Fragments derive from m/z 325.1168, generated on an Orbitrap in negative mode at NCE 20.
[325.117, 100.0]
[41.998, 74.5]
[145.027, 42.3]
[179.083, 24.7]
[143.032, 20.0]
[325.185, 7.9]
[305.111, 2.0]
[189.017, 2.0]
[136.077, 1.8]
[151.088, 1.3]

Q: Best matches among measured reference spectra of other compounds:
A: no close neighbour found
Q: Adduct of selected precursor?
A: [M-H]-
Q: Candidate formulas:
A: C16H17F3N2O2 (-0.4 ppm), C12H23ClN2O6 (-1.2 ppm), C8H19ClF4N6O (-1.3 ppm), C18H21ClF2O (-2.5 ppm); 30 CHNOPSFCl formulas within 5 ppm
Q: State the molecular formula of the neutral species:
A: C16H17F3N2O2
Q: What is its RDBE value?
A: 8
Q: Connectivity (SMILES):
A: O=C1CCC(NC(=O)c2cccc(C(F)F)c2F)C2(CCC2)N1
